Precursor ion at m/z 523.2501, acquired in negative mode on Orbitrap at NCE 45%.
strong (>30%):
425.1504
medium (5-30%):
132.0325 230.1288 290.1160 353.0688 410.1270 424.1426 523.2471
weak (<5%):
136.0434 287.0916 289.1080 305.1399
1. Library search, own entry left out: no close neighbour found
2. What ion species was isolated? [M-H]-
3. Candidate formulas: C27H36N6O3S (+0.8 ppm), C22H43ClF2O9 (+1.9 ppm), C15H36F3N10O5P (+2.7 ppm), C20H39F3N2O10 (+3.2 ppm); 150 CHNOPSFCl formulas within 5 ppm
4. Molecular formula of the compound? C27H36N6O3S
5. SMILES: Cc1cnc(Nc2ccc(OCCN3CCCC3)cc2)nc1Nc1cccc(S(=O)(=O)NC(C)(C)C)c1
6. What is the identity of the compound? Fedratinib
